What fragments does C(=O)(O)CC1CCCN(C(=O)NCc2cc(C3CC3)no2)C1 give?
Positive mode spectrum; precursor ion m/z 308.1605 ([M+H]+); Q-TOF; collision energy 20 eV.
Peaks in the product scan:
308.161  9 = C15H22N3O4+
290.150  3 = C15H20N3O3+
170.082  5 = C8H12NO3+
165.066  4 = C8H9N2O2+
144.102  8 = C7H14NO2+
139.087  15 = C7H11N2O+
126.092  100 = C7H12NO+
Ion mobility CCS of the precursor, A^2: 171.2
